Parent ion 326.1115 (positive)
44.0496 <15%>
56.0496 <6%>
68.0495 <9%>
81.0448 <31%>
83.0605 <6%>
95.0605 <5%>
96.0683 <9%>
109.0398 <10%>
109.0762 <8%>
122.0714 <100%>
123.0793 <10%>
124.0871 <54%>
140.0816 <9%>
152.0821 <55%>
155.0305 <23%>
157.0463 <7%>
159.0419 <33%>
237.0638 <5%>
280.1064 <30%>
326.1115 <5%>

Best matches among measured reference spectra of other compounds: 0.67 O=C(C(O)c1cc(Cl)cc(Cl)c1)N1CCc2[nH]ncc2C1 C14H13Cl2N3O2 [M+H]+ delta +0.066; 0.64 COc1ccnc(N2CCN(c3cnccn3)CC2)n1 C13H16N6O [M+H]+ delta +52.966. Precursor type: [M+H]+. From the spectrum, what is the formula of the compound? C15H14F3N3O2. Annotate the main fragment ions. 280.1064 C14H13F3N3+, 159.0419 C8H6F3+, 155.0305 C8H5F2O+, 152.0821 C7H10N3O+, 124.0871 C6H10N3+, 122.0714 C6H8N3+, 81.0448 C4H5N2+, 44.0496 C2H6N+. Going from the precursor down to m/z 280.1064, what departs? CH2O2. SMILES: C1c2nccn2CCN1C(=O)C(O)c1cccc(C(F)(F)F)c1. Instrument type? Orbitrap ID-X. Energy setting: 45% (normalized).
